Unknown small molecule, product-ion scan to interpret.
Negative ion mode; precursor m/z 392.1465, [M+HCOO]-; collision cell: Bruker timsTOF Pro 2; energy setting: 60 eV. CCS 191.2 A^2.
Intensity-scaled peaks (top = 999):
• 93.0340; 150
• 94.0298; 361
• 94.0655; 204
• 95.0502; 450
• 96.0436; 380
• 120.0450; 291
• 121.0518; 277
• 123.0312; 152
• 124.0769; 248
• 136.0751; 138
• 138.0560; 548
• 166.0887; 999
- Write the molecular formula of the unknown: C17H21N3O5
- Give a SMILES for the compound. Cc1ccc(C2COCCN2C(=O)NCCNC(=O)c2ccco2)o1
